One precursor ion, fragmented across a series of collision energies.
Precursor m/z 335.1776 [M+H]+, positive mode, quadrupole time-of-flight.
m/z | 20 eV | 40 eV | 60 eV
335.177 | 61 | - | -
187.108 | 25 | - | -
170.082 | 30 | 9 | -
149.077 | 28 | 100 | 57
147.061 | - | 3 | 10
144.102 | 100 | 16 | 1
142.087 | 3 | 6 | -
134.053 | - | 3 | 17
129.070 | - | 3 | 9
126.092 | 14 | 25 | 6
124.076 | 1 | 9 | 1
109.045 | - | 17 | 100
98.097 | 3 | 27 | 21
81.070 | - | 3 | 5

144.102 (C7H14NO2+) rules the low-energy spectrum, and 109.045 (C7H6F+) rules the high-energy one.
FORMULA: C18H23FN2O3
SMILES: CC1CN(C(=O)NC2CCCc3c(F)cccc32)CCC1C(=O)O
